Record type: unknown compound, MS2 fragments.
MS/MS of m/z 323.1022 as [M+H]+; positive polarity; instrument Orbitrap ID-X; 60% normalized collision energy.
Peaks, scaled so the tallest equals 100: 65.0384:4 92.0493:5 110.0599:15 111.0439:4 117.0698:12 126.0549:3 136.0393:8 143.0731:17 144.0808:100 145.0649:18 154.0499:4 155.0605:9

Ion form [M+H]+; neutral M computed as 323.1022 - 1.0073 = 322.0949.
The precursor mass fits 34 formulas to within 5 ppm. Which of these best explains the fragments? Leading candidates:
C18H14N2O4 -1.3 ppm, 100%
C9H16FN6O4P -1.7 ppm, 100%
C12H15N6O3P +1.9 ppm, 100%
C11H11FN8O3 +3.4 ppm, 100%
C15H15FN2O5 -4.9 ppm, 100%
Fragment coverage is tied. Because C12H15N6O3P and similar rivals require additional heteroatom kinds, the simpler C18H14N2O4 is chosen (-1.3 ppm; RDBE 13).
Interpreting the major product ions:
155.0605 C10H7N2+, loss of C8H8O4
154.0499 C7H8NO3+, loss of C11H7NO
144.0808 C10H10N+, loss of C8H5NO4
143.0731 C10H9N+, loss of C8H6NO4
136.0393 C7H6NO2+, loss of C11H9NO2
111.0439 C6H7O2+, loss of C12H8N2O2
110.0599 C6H8NO+, loss of C12H7NO3
92.0493 C6H6N+, loss of C12H9NO4
65.0384 C5H5+, loss of C13H10N2O4
Thus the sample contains FzM1.8 (C18H14N2O4), drawn as O=C(Nc1cc(O)cc(C(=O)O)c1)Nc1ccc2ccccc2c1.
